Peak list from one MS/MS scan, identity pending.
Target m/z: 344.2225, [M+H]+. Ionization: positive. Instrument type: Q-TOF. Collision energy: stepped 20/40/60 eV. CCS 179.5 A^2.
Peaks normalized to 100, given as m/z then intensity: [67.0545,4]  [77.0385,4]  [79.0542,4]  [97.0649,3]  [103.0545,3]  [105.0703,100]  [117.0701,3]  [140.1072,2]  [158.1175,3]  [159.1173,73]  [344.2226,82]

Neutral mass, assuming [M+H]+: 344.2225 - 1.0073 = 343.2152 Da.
Formula: C21H29NO3, +1.4 ppm, RDBE 8 (one of 21 candidates at 10 ppm).
Explaining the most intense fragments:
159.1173 C12H15+, loss of C9H15NO3
105.0703 C8H9+, loss of C13H21NO3
79.0542 C6H7+, loss of C15H23NO3
77.0385 C6H5+, loss of C15H25NO3; phenyl
67.0545 C5H7+, loss of C16H23NO3
Possible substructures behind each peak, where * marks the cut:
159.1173 *C1(c2ccccc2C)CCCC1
79.0542 *c1ccccc1*
77.0385 *c1ccccc1*
67.0545 *C1(*)CCCC1
Compound: 4-[1-(2-methylphenyl)cyclopentanecarbonyl]-1,9-dioxa-4-azaspiro[5.5]undecane. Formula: C21H29NO3. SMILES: c1(C)ccccc1C1(C(=O)N2CCOC3(CCOCC3)C2)CCCC1.
